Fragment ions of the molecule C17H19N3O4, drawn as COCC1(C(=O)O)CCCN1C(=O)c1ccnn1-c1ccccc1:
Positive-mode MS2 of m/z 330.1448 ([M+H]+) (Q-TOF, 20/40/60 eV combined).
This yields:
330.1452 (58),
298.1191 (24),
284.1404 (13),
226.1347 (11),
171.0562 (100),
142.0534 (6),
116.0505 (17),
114.0922 (17)
Collision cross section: 170.9
